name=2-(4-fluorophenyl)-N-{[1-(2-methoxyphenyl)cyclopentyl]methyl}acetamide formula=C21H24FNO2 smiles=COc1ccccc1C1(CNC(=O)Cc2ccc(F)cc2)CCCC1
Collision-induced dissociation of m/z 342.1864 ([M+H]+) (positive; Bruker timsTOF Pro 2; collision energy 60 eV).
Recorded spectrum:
121.0654 14
109.0454 38
98.0969 4
93.0702 5
91.0547 100
83.0292 2
81.0699 7
79.0542 4
77.0389 3
65.0387 4
